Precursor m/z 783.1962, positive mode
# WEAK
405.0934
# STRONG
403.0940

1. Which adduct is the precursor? [2M+Na]+
2. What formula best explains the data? C17H20N2O6S
3. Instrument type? Bruker timsTOF Pro 2
4. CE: 20/40/60 eV combined
5. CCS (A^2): 262.9
